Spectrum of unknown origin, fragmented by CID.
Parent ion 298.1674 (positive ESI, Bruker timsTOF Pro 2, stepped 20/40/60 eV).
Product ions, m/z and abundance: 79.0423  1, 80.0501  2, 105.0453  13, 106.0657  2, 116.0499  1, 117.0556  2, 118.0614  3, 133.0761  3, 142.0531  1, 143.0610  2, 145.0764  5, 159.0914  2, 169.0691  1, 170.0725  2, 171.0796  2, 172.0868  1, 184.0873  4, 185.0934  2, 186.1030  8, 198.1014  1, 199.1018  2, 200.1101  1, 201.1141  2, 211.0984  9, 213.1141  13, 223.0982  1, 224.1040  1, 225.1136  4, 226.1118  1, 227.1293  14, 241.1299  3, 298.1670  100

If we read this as [M+H]+, the neutral should be 298.1674 - 1.0073 = 297.1601 Da.
How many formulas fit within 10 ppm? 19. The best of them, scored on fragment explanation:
C14H24N3O2P -1.6 ppm, 54%
C16H19N5O +3.9 ppm, 85%
C8H23N7O3S +6.1 ppm, 66%
C11H19F4N5 +8.3 ppm, 43%
C15H23NO5 +8.4 ppm, 49%
m/z 145.0764 is explained by C16H19N5O as C9H9N2+; no subformula of C8H23N7O3S matches it.
Consensus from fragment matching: C16H19N5O (+3.9 ppm error, RDBE 10).
Which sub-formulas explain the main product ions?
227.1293 C13H15N4+, loss of C3H5NO
225.1136 C13H13N4+, loss of C3H7NO
213.1141 C12H13N4+, loss of C4H7NO
211.0984 C12H11N4+, loss of C4H9NO
186.1030 C11H12N3+, loss of C5H8N2O
184.0873 C11H10N3+, loss of C5H10N2O
145.0764 C9H9N2+, loss of C7H11N3O
105.0453 C6H5N2+, loss of C10H15N3O
Observed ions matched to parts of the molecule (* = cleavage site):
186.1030 *c1nc(-c2ccncc2)nc(C)c1C
184.0873 *c1nc(-c2ccncc2)nc(C)c1C
105.0453 *c1nc(*)c(C)c(C)n1
Solution: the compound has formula C16H19N5O and SMILES Cc1nc(-c2ccncc2)nc(N2CCN(C)C(=O)C2)c1C.
